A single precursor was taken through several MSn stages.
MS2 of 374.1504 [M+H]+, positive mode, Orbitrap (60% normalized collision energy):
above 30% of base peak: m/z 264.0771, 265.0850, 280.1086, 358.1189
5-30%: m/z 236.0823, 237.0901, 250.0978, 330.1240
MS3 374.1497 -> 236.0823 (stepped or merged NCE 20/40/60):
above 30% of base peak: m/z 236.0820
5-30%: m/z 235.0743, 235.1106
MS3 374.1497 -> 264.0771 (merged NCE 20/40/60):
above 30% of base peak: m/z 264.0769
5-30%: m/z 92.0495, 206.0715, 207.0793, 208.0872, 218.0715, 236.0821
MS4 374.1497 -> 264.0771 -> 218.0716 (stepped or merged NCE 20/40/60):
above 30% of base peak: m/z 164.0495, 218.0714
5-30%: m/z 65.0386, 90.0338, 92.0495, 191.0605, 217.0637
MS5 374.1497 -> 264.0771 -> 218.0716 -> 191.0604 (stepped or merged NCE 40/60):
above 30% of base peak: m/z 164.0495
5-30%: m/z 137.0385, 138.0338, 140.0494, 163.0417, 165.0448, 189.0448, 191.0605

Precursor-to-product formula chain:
C22H20N3O3+ -(C8H10O2)-> C14H10N3O+
C22H20N3O3+ -(C7H10O)-> C15H10N3O2+ -(CH2O2)-> C14H8N3+ -(CHN)-> C13H7N2+
Question: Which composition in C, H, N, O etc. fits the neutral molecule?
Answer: C22H19N3O3
Question: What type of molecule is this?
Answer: Benzenoids > Benzene and substituted derivatives > Diphenylethers
Question: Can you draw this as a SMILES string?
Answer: COc1cc2ncnc(Nc3ccc(Oc4ccccc4)cc3)c2cc1OC
